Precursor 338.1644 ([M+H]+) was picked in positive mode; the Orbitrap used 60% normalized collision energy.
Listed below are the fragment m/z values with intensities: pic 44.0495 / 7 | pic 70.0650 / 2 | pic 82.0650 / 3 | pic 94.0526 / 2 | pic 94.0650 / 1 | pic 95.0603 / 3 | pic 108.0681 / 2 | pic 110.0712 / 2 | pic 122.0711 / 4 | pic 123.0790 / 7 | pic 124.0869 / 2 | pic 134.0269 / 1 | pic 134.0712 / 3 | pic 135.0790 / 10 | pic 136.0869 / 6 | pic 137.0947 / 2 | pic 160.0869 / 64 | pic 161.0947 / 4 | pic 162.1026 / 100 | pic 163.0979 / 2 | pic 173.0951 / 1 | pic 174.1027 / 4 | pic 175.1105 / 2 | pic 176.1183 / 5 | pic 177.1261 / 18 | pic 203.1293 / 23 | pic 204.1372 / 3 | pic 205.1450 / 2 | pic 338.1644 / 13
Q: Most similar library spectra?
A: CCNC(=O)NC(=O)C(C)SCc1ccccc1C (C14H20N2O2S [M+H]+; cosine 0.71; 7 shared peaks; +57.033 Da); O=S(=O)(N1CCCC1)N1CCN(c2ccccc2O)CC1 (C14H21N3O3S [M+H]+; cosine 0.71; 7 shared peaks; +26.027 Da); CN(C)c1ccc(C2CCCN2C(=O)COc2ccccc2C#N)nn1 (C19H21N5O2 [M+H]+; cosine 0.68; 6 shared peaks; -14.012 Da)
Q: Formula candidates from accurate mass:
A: C15H23N5O2S (-0.4 ppm), C12H21F2N5O4 (+2.9 ppm), C10H18F3N9O (-4.5 ppm); 17 CHNOPSFCl formulas within 5 ppm
Q: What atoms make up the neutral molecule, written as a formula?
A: C15H23N5O2S
Q: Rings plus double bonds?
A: 7
Q: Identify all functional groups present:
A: sulfonamide; pyrrolidine; pyrimidine
Q: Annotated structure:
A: Cc1cc(N2CC3CN(S(=O)(=O)N4CCCC4)CC3C2)ncn1
